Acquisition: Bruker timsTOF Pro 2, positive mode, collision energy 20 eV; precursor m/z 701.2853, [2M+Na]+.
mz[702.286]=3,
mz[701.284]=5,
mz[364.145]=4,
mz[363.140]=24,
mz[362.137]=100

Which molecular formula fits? C20H21NO4
